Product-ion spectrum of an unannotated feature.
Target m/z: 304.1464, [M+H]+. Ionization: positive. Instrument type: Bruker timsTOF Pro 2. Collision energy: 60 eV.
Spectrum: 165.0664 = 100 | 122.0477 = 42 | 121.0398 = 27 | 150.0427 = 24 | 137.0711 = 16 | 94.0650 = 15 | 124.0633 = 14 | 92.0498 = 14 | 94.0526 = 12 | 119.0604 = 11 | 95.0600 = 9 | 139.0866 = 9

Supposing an [M+H]+ ion, M works out to 304.1464 - 1.0073 = 303.1391 Da.
Of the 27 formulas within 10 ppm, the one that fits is C16H18FN3O2 (+2.7 ppm, RDBE 9).
MS2 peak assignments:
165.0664 C8H9N2O2+, loss of C8H10FN
150.0427 C7H6N2O2+, loss of C9H13FN
137.0711 C7H9N2O+, loss of C9H10FNO
124.0633 C6H8N2O+, loss of C10H11FNO
122.0477 C6H6N2O+, loss of C10H13FNO
121.0398 C6H5N2O+, loss of C10H14FNO
94.0650 C6H8N+, loss of C10H11FN2O2
94.0526 C5H6N2+, loss of C11H13FNO2
92.0498 C6H6N+, loss of C10H13FN2O2
ID: Cc1cc(=O)n(C)cc1NC(=O)NCCc1ccccc1F  FORMULA: C16H18FN3O2
